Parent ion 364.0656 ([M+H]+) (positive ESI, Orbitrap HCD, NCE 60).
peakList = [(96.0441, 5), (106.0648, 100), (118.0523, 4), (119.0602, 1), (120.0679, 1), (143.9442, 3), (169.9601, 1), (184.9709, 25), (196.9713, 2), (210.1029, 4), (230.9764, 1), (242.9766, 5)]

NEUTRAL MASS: 363.0582
FORMULA: C16H18BrN3O2
FRAGMENTS: 242.9766 C8H8BrN2O2+; 210.1029 C13H12N3+; 184.9709 C6H6BrN2+; 118.0523 C7H6N2+; 106.0648 C7H8N+
SMILES: CCOC(=O)c1nc(N(C)CCc2ccccn2)ccc1Br
